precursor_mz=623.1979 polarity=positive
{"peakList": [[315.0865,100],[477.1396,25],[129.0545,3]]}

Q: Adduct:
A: [M+H]+
Q: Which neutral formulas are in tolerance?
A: C32H27FN8O3S (-0.7 ppm), C29H34O15 (+1.4 ppm), C27H33ClF2N8OS2 (+5.0 ppm); 486 CHNOPSFCl formulas within 5 ppm
Q: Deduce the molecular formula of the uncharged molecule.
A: C29H34O15
Q: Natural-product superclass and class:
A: Shikimates and Phenylpropanoids; Flavonoids; Flavones
Q: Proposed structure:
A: COc1ccc(-c2cc(=O)c3c(O)c(OC)c(OC4OC(COC5OC(C)C(O)C(O)C5O)C(O)C(O)C4O)cc3o2)cc1
Q: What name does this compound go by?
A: Pectolinarin
Q: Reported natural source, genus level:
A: Cirsium
Q: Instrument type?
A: Orbitrap ID-X
Q: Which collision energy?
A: NCE 15
